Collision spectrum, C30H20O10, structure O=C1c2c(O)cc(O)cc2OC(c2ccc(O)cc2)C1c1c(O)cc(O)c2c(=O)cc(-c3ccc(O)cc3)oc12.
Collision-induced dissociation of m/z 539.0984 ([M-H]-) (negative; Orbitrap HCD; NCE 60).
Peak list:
57.0345 [468] 65.0032 [889] 83.0139 [462] 107.0139 [985] 117.0347 [368] 125.0245 [999] 151.0038 [973] 385.0698 [449]
